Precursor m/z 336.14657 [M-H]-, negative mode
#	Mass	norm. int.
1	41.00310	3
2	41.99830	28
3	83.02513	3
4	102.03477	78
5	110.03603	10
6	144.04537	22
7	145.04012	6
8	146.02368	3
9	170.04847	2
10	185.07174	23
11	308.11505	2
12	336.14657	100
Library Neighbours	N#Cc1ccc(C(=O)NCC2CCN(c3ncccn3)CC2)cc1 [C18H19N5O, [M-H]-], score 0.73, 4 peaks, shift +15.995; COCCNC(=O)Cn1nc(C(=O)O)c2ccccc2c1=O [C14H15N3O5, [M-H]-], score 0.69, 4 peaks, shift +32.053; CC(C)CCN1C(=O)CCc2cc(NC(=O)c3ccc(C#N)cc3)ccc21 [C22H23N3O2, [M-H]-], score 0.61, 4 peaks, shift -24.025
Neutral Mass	337.1539
Candidate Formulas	C18H19N5O2 (-0.1 ppm), C10H21ClFN9O (-0.9 ppm), C11H24F4N3O2P (-1.1 ppm), C13H22F3N5S (-2.8 ppm); 19 CHNOPSFCl formulas within 5 ppm
Formula	C18H19N5O2
Diagnostic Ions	41.99830 = cyanate
Smiles	CCOc1nccnc1N1CCC(NC(=O)c2ccc(C#N)cc2)C1
Name	4-CYANO-N-[1-(3-ETHOXYPYRAZIN-2-YL)PYRROLIDIN-3-YL]BENZAMIDE
Instrument	Orbitrap ID-X, MSn scans merged into one pseudo-MS2
Collision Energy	NCE 20/40/45/60 merged
